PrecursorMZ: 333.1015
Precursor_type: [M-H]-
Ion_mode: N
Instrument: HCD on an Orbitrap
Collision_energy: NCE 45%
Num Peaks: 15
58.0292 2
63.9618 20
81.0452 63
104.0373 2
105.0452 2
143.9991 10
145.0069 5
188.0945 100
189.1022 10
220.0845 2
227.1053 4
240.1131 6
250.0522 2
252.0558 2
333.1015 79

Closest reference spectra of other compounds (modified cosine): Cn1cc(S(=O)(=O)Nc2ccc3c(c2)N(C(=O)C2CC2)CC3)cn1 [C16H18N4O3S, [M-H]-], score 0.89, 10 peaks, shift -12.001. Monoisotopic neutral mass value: 334.1100. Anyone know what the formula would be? C15H18N4O3S. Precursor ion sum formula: C15H17N4O3S-. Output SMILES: C1CCN(c2ccc(NS(=O)(=O)c3cnn(C)c3)cc2)C(=O)C1.
